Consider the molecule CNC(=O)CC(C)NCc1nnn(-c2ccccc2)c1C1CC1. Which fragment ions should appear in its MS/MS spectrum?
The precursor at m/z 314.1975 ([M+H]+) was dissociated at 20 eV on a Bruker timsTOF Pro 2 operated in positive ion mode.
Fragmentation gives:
104.0499 3
117.1025 3
128.0623 2
129.0696 2
143.0859 4
144.0818 5
154.0667 3
155.0734 13
168.0813 11
169.0887 12
170.0971 100
198.1034 3
213.1395 3
241.1454 17
286.1916 3
314.1978 13
Ion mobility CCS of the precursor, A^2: 180.0
